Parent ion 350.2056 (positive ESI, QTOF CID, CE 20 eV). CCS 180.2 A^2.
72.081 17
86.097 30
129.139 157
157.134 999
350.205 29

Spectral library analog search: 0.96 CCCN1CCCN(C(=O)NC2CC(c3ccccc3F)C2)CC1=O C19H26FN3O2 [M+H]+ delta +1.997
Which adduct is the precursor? [M+H]+
Formula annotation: C16H26F3N3O2
Give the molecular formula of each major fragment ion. 157.134 C8H17N2O+; 129.139 C7H17N2+; 86.097 C5H12N+
What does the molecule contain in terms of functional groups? lactam, urea, trifluoromethyl
Structural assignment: CCCN1CCCN(C(=O)NC2CCCC(C(F)(F)F)C2)CC1=O
